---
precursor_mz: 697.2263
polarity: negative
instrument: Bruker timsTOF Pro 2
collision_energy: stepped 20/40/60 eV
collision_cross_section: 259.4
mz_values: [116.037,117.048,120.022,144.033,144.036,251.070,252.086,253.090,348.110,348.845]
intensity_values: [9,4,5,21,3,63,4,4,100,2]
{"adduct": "[2M-H]-", "formula": "C18H15N5O3", "smiles": "c1cc(C(=O)Nc2ccc(OCc3nnc(C)o3)cc2)cc2nc[nH]c12", "name": "N-{4-[(5-methyl-1,3,4-oxadiazol-2-yl)methoxy]phenyl}-1H-1,3-benzodiazole-5-carboxamide"}
